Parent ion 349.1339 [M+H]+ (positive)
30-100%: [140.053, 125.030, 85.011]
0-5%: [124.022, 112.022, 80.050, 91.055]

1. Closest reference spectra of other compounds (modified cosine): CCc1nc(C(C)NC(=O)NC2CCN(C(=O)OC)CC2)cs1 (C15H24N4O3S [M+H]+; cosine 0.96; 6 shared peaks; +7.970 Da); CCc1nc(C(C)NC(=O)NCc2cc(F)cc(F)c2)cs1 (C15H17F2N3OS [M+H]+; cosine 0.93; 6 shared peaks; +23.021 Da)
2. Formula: C16H20N4O3S
3. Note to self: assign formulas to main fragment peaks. 140.053 C7H10NS+, 125.030 C6H7NS+
4. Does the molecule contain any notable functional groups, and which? nitro, urea, benzene ring, thiazole
5. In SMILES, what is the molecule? CCc1nc(C(C)NC(=O)NCCc2ccc([N+](=O)[O-])cc2)cs1
6. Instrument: Bruker timsTOF Pro 2
7. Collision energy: 60 eV
8. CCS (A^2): 170.2
